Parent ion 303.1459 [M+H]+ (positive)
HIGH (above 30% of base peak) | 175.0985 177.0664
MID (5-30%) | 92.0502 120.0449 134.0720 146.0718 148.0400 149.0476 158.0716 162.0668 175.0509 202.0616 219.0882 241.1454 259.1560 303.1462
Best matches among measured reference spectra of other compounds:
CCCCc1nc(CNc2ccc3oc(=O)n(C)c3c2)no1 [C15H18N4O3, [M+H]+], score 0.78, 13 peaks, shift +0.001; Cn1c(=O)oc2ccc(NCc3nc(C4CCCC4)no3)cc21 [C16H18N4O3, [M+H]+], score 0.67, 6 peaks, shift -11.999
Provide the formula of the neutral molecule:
C15H18N4O3
Assigned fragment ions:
259.1560 C14H19N4O+, 219.0882 C10H11N4O2+, 177.0664 C9H9N2O2+, 175.0509 C9H7N2O2+, 120.0449 C7H6NO+
Annotated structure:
CC(C)Cc1nc(CNc2ccc3oc(=O)n(C)c3c2)no1
Which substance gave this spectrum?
3-methyl-5-({[5-(2-methylpropyl)-1,2,4-oxadiazol-3-yl]methyl}amino)-2,3-dihydro-1,3-benzoxazol-2-one
Instrument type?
Bruker timsTOF Pro 2
CE:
20/40/60 eV combined
CCS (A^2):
177.6
